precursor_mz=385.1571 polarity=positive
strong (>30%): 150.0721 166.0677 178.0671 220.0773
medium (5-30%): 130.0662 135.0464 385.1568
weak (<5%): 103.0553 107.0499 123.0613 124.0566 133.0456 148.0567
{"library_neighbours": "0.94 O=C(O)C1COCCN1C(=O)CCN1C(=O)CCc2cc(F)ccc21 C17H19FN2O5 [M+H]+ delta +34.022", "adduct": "[M+H]+", "formula": "C21H21FN2O4", "fragments": "220.0773 C12H11FNO2+, 178.0671 C10H9FNO+, 166.0677 C9H9FNO+, 150.0721 C9H9FN+", "smiles": "CN(Cc1ccc(C(=O)O)cc1)C(=O)CCN1C(=O)CCc2cc(F)ccc21", "instrument": "Bruker timsTOF Pro 2", "collision_energy": "stepped 20/40/60 eV", "ccs": "192.4"}
